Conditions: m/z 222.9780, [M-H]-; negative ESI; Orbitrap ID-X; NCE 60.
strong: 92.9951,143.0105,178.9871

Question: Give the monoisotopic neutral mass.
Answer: 223.9852
Question: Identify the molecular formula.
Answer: C8H4ClF3O2
Question: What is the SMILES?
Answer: O=C(O)c1ccc(Cl)cc1C(F)(F)F
